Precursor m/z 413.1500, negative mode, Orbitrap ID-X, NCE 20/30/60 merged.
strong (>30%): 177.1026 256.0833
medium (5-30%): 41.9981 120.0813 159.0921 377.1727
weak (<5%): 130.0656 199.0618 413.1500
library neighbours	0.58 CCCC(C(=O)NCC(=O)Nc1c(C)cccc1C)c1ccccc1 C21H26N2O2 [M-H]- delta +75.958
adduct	[M+Cl]-
candidate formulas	C20H22N6O2 (+0.5 ppm), C15H25F3N6S (-2.0 ppm), C17H23FN6O3 (-2.6 ppm), C11H28ClFN6O5 (+3.2 ppm), C18H27N4O3P (-3.9 ppm); 40 CHNOPSFCl formulas within 5 ppm
formula	C20H22N6O2
rdbe	13
groups	amide; urea; benzene ring; pyridine; imidazole
smiles	Cc1cccc(C)c1NC(=O)CNC(=O)NCc1ccnc(-n2ccnc2)c1
